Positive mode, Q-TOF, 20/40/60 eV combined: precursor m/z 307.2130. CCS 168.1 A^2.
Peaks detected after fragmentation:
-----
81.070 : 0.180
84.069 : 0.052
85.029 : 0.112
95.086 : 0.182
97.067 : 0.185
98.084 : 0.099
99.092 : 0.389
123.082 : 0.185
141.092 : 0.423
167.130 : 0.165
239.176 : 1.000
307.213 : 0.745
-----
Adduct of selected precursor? [M+H]+
Calc. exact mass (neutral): 306.2056
Give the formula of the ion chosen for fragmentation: C16H27N4O2+
Empirical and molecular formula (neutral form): C16H26N4O2
List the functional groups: amide, tertiary amine, piperazine, imidazole
What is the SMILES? CN1CCN(C(=O)CCC2CCCCO2)CC1c1ncc[nH]1
